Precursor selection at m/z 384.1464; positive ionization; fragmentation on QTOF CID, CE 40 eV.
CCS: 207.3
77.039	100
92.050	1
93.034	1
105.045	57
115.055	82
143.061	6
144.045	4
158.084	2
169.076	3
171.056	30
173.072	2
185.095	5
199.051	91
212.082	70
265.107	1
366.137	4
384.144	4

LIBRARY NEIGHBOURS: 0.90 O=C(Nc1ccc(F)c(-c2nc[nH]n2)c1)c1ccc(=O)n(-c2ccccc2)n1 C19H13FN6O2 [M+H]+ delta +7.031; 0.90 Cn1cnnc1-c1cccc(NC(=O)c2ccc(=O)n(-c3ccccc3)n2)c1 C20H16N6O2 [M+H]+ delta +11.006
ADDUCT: [M+H]+
NEUTRAL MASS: 383.1382
FORMULA: C22H17N5O2
PRECURSOR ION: C22H18N5O2+
DIAGNOSTIC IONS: 77.039 = phenyl
SMILES: Cc1nccc(-c2cccc(NC(=O)c3ccc(=O)n(-c4ccccc4)n3)c2)n1
